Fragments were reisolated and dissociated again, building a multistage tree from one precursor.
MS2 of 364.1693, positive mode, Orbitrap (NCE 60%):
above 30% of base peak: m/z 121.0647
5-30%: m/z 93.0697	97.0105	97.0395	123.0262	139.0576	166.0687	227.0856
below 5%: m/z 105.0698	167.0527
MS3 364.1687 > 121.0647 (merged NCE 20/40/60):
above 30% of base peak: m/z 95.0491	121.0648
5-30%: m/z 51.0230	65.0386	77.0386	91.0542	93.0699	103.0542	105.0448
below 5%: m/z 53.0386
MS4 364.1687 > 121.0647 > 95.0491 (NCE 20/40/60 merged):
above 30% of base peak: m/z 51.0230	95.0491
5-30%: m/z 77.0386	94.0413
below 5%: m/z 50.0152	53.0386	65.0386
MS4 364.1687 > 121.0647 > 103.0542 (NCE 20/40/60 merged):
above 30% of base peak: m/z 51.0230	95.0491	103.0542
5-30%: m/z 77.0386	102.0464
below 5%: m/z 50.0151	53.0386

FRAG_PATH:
C18H26N3O3S+ -(C10H17N3O2S)-> C8H9O+ -(C2H2)-> C6H7O+
C18H26N3O3S+ -(C10H17N3O2S)-> C8H9O+ -(H2O)-> C8H7+
What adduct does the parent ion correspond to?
[M+H]+
Candidate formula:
C18H25N3O3S
What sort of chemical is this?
Biotin and derivatives
Annotation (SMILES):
C(CCCC1SCC2NC(=O)NC21)C(=O)NCCc1ccc(O)cc1
What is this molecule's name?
Biotinyl tyramide
